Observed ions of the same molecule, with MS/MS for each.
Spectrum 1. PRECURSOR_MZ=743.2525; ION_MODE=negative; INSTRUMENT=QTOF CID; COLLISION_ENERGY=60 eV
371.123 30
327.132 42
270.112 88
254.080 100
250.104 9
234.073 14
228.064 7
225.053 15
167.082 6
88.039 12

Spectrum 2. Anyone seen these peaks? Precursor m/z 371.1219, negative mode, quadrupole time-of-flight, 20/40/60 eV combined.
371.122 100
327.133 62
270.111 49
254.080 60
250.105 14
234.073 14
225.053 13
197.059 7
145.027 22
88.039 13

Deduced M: 372.1299 from 743.2525 as [2M-H]-, 372.1292 from 371.1219 as [M-H]-.
1. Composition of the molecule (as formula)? C17H19F3N2O4
2. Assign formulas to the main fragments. from the [M-H]- precursor, 327.133 C16H18F3N2O2-; 270.111 C14H15F3NO-; 254.080 C13H11F3NO-; 234.073 C13H10F2NO-; 145.027 C7H4F3-
3. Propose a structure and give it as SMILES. C1(C(=O)N(C)CC(=O)O)CCC(=O)N(C)C1c1ccc(C(F)(F)F)cc1
